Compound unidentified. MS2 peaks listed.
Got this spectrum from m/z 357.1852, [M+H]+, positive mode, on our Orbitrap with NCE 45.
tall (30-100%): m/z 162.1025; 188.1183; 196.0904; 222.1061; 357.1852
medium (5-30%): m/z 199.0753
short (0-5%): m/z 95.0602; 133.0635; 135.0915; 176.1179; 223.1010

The [M+H]+ assignment implies a neutral mass of 357.1852 - 1.0073 = 356.1779 Da.
Against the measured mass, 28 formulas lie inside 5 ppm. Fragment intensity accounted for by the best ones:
C17H26ClFN4O 0.0 ppm, 100%
C18H24N6S -1.1 ppm, 100%
C15H25FN6OS -4.3 ppm, 100%
Fragment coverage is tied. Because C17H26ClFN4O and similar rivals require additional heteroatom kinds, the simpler C18H24N6S is chosen (-1.1 ppm; RDBE 10).
Can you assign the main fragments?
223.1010 C10H15N4S+, loss of C8H10N2
222.1061 C11H16N3S+, loss of C7H9N3
196.0904 C9H14N3S+, loss of C9H11N3
188.1183 C11H14N3+, loss of C7H11N3S
176.1179 C10H14N3+, loss of C8H11N3S
162.1025 C9H12N3+, loss of C9H13N3S
Cleaved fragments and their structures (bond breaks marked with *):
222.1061 *CCN(CC*)c1nc(SC)nc(C)c1C
188.1183 *CCN(CC*)c1ccnc(C2CC2)n1
Identified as CSc1nc(C)c(C)c(N2CCN(c3ccnc(C4CC4)n3)CC2)n1 (molecular formula C18H24N6S).
